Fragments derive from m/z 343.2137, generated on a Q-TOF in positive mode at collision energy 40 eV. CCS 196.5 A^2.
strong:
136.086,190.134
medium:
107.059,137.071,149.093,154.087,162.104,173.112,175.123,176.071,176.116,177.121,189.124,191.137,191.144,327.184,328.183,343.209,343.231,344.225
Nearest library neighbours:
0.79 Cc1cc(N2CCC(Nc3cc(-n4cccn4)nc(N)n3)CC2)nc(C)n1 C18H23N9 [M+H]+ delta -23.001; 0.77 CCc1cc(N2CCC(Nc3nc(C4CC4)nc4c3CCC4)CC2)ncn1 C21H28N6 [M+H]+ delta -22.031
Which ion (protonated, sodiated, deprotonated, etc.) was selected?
[M+H]+
Formula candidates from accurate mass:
C19H26N4O2 (+2.5 ppm), C13H28F2N4O4 (-4.2 ppm), C14H24F2N8 (-8.1 ppm), C17H25F3N4 (+9.6 ppm); 33 CHNOPSFCl formulas within 10 ppm
What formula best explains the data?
C19H26N4O2
Compound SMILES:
COc1cc(NC2CCN(c3cc(C)nc(C)n3)CC2)cc(OC)c1
